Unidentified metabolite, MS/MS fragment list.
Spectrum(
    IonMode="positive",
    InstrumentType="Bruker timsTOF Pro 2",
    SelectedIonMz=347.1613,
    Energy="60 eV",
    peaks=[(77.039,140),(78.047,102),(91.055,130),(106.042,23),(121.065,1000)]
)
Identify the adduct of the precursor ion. [M+H]+
Q: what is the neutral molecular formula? C18H22N2O5
Can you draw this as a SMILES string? COc1ccc(CN2CC(C(=O)OCC3CCNC3=O)CC2=O)cc1
What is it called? (2-oxopyrrolidin-3-yl)methyl 1-[(4-methoxyphenyl)methyl]-5-oxopyrrolidine-3-carboxylate
